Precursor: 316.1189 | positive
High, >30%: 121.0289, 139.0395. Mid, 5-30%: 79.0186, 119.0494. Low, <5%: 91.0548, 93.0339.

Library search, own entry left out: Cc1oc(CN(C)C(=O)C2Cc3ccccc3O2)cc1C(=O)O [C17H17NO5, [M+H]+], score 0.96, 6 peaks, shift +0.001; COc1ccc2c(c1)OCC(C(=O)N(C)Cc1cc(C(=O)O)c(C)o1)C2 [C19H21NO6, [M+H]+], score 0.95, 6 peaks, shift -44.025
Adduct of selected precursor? [M+H]+
So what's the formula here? C17H17NO5
State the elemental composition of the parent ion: C17H18NO5+
Which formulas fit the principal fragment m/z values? 139.0395 C7H7O3+, 121.0289 C7H5O2+, 119.0494 C8H7O+
Which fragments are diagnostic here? 91.0548 = benzyl/tropylium
Total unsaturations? 10
Putative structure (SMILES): Cc1oc(CN(C)C(=O)C2COc3ccccc32)cc1C(=O)O
Can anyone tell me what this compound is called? 5-{[1-(2,3-dihydro-1-benzofuran-3-yl)-N-methylformamido]methyl}-2-methylfuran-3-carboxylic acid
Instrument: Bruker timsTOF Pro 2
CE: 40 eV
Collision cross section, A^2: 174.8
